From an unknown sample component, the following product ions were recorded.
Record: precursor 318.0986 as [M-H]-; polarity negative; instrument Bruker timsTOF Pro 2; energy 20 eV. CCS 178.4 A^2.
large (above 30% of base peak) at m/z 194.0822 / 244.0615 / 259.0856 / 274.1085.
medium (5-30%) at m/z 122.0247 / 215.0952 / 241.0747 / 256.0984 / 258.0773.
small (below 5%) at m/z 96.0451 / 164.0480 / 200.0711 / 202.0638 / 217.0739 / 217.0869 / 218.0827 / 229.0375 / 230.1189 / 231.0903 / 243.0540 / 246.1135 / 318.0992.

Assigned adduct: [M-H]-. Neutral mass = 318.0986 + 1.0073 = 319.1059 Da.
How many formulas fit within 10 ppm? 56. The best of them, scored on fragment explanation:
C16H17NO6 +0.9 ppm, 98%
C14H19F2NO3S +1.6 ppm, 94%
C11H18ClN5O4 +3.6 ppm, 96%
best_formula=C16H17NO6 ppm_error=+0.9 rdbe=9
Subformula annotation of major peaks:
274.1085 C15H16NO4-, loss of carbon dioxide (CO2)
259.0856 C14H13NO4-, loss of C2H3O2
258.0773 C14H12NO4-, loss of C2H4O2
256.0984 C15H14NO3-, loss of CH2O3
244.0615 C13H10NO4-, loss of C3H6O2
215.0952 C13H13NO2-, loss of C3H3O4
194.0822 C10H12NO3-, loss of C6H4O3
122.0247 C6H4NO2-, loss of C10H12O4
96.0451 C5H6NO-, loss of C11H10O5
Here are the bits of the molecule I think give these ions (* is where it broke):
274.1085 *c1ccc(CNC(=O)c2cc(OC)c(OC)cc2C)o1
194.0822 *NC(=O)c1cc(OC)c(OC)cc1C
96.0451 *NCc1ccc(*)o1
Here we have 5-{[(4,5-dimethoxy-2-methylphenyl)formamido]methyl}furan-2-carboxylic acid, C16H17NO6, whose SMILES is COc1cc(C)c(C(=O)NCc2ccc(C(=O)O)o2)cc1OC.
